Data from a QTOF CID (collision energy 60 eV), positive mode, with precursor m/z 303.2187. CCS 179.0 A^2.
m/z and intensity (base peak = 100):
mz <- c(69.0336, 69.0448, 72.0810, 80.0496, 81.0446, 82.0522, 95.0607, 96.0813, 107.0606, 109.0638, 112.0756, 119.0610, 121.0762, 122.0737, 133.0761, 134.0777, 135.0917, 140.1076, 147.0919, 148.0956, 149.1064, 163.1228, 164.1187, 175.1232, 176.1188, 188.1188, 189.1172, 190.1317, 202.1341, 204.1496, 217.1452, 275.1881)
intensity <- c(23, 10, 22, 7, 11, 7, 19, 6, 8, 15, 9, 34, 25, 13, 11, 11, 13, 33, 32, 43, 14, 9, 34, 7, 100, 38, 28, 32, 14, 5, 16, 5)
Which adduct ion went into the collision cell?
[M+H]+
Which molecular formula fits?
C17H26N4O
Q: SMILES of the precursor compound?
CCC1C(=O)N(CC)CCN1c1ccnc(C2CCCC2)n1
